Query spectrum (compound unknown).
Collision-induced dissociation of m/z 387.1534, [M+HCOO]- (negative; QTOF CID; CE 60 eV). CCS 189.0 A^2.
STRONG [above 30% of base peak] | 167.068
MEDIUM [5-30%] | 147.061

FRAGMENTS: 167.068 C10H9F2-; 147.061 C10H8F-
FORMULA: C17H21F3N2O2
RDBE: 7
SMILES: CC(C)(CNC(=O)C1CCNC(=O)C1)c1ccc(C(F)(F)F)cc1
